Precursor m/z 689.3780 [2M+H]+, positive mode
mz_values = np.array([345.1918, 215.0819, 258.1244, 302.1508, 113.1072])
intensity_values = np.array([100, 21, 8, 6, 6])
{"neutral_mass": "344.1848", "formula": "C18H24N4O3", "groups": "amide, alcohol, methoxy, tertiary amine, benzene ring, piperazine, pyrazole", "smiles": "COc1ccc(C)cc1-n1ccc(C(=O)N2CCN(CCO)CC2)n1", "name": "2-{4-[1-(2-methoxy-5-methylphenyl)-1H-pyrazole-3-carbonyl]piperazin-1-yl}ethan-1-ol", "instrument": "Bruker timsTOF Pro 2", "collision_energy": "20/40/60 eV combined", "ccs": "267.6"}
